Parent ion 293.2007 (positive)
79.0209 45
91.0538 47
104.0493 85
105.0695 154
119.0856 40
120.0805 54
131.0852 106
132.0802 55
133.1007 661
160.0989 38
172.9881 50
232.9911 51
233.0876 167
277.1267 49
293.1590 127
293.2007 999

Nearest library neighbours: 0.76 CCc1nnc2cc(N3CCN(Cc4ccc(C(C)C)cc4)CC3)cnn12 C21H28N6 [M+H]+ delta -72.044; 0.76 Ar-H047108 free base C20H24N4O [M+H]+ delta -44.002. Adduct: [M+H-H2O]+. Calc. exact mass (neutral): 310.2045. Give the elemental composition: C20H26N2O. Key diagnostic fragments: 91.0538 = benzyl/tropylium. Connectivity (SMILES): Cc1ccc(C(O)CN2CCN(c3ccccc3)CC2)c(C)c1. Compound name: 1-(2,4-DIMETHYLPHENYL)-2-(4-PHENYLPIPERAZIN-1-YL)ETHAN-1-OL. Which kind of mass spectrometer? Orbitrap ID-X. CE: NCE 20/45/60 merged.
